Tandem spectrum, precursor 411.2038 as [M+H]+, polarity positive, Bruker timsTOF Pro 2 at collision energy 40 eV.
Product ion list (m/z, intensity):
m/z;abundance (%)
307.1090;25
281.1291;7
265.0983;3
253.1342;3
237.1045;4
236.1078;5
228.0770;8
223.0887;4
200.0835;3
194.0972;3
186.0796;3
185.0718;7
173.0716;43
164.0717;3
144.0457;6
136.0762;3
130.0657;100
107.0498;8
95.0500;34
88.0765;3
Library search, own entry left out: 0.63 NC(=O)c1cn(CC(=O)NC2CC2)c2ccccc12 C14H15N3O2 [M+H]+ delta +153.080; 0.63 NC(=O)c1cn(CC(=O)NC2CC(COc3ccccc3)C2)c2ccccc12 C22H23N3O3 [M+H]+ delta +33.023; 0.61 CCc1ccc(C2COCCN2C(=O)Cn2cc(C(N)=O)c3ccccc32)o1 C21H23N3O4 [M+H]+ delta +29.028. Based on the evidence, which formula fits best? C22H26N4O4. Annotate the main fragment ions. 307.1090 C18H15N2O3+, 228.0770 C12H10N3O2+, 173.0716 C10H9N2O+, 130.0657 C9H8N+, 95.0500 C6H7O+. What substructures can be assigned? amide, tertiary amine, benzene ring, indole, morpholine, furan. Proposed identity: 1-({[2-(5-methylfuran-2-yl)-2-(morpholin-4-yl)ethyl]carbamoyl}methyl)-1H-indole-3-carboxamide. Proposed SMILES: Cc1ccc(C(CNC(=O)Cn2cc(C(N)=O)c3ccccc32)N2CCOCC2)o1.
